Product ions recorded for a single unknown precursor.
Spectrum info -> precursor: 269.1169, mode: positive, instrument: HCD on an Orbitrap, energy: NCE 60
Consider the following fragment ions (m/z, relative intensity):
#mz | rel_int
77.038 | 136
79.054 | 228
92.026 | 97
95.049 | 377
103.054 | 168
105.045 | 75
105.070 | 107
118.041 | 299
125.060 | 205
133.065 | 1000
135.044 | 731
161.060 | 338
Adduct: [M+H]+
Formula: C17H16O3
Groups: ketone; methoxy; benzene ring
Smiles: COc1ccc(C=CC(=O)c2ccc(OC)cc2)cc1
Name: 4,4'-Dimethoxychalcone
